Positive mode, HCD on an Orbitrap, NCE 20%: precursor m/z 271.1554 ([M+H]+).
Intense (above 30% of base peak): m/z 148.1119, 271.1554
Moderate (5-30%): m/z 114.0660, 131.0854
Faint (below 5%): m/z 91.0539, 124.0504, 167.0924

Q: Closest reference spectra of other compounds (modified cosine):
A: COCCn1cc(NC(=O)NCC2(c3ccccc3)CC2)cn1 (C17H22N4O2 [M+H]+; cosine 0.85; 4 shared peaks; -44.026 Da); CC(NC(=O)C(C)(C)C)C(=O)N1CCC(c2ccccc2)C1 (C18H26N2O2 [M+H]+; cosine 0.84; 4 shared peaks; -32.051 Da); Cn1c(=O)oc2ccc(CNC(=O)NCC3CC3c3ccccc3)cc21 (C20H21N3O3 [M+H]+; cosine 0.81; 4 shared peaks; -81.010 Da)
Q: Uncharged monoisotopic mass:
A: 270.1481
Q: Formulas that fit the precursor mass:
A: C15H18N4O (+0.2 ppm), C11H23FO6 (+1.0 ppm), C7H22N6O3S (+2.6 ppm); 6 CHNOPSFCl formulas within 5 ppm
Q: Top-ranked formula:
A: C15H18N4O
Q: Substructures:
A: amide, benzene ring
Q: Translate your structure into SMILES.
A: Cc1nc(CC(=O)N2Cc3ccccc3CC2C)n[nH]1
